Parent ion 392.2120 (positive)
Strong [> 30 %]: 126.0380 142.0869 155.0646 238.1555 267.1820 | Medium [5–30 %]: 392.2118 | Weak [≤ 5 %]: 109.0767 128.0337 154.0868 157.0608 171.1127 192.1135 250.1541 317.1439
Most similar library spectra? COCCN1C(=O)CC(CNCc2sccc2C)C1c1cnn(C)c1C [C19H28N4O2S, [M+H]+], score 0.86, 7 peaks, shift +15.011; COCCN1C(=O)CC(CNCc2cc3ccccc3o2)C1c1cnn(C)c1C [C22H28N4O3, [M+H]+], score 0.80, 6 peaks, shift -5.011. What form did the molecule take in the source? [M+H]+. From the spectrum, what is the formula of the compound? C19H29N5O2S. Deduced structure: c1(C)c(C2C(CNCc3sc(C)nc3C)CC(=O)N2CCOC)cnn1C. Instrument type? Bruker timsTOF Pro 2. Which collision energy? 20 eV. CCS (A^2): 195.9.
